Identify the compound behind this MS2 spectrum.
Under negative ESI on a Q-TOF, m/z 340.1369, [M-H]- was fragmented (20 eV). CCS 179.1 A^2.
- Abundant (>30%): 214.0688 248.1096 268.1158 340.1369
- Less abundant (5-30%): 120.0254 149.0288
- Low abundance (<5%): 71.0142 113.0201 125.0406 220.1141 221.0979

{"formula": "C17H21F2NO4", "groups": "carboxylic acid; amide; benzene ring; aryl fluoride", "smiles": "C1CC(CC(=O)N(CCC(=O)O)Cc2cccc(F)c2F)CCO1"}
